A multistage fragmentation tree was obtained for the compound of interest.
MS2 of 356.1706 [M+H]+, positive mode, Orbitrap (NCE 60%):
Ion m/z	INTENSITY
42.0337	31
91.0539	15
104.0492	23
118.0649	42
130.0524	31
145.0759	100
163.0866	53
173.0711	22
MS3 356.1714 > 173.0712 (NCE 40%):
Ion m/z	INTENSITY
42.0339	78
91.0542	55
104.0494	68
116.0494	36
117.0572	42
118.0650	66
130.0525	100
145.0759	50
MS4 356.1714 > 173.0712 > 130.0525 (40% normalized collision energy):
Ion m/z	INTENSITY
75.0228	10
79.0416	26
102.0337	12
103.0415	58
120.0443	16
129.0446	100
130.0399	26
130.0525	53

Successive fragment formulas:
C18H22N5O3+ -(C8H13N3O2)-> C10H9N2O+ -(C2H3O)-> C8H6N2+
Suggest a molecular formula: C18H21N5O3
Best-matching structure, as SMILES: CN1C(=O)NC2(CCN(C(=O)c3cc(C#N)cc(N(C)C)c3)CC2)C1=O
